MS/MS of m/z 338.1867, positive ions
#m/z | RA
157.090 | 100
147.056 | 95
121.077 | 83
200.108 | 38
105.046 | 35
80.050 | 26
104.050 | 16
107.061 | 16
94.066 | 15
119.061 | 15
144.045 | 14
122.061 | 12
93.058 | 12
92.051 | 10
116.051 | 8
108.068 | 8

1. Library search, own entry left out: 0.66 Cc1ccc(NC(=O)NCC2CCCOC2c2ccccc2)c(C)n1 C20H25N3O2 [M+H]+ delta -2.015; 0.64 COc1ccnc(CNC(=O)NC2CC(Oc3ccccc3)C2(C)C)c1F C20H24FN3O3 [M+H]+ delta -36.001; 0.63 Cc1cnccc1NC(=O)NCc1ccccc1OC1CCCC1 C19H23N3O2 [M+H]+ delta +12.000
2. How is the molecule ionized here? [M+H]+
3. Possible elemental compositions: C13H23N9S (-0.9 ppm), C20H23N3O2 (+1.2 ppm), C17H27ClF3N (+3.0 ppm), C15H23F4N3O (+5.0 ppm), C13H28FN5S2 (+7.1 ppm); 30 CHNOPSFCl formulas within 10 ppm
4. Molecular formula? C20H23N3O2
5. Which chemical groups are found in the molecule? amide; alcohol; benzene ring; pyridine; indole
6. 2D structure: CC(C)(C)c1ccc2[nH]c(C(=O)NC(CO)c3cccnc3)cc2c1
7. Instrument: Bruker timsTOF Pro 2
8. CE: 60 eV
9. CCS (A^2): 200.1
